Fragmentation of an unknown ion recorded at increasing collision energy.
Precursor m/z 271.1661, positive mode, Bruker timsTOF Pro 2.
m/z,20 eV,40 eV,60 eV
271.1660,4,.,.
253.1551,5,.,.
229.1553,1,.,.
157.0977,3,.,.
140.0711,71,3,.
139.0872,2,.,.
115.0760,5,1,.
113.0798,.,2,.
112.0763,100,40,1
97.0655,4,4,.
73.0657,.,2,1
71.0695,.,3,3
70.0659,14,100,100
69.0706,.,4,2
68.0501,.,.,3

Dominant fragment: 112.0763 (C6H10NO+) at low energy, 70.0659 (C4H8N+) at high energy.
Adduct: [M+H]+
Formula: C13H22N2O4
Smiles: CC(=O)N1CCCC1C(=O)NC(C)(C)CCC(=O)O
